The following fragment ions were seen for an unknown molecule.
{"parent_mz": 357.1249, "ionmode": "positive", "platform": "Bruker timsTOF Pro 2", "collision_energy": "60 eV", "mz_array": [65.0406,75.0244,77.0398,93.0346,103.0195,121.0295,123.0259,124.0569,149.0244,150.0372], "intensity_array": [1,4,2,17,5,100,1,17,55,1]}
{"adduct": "[M+H]+", "formula": "C19H17FN2O4", "smiles": "c1c(C(=O)O)cccc1C(=O)N(C)C1CCN(c2ccccc2F)C1=O", "name": "3-{[1-(2-fluorophenyl)-2-oxopyrrolidin-3-yl](methyl)carbamoyl}benzoic acid"}
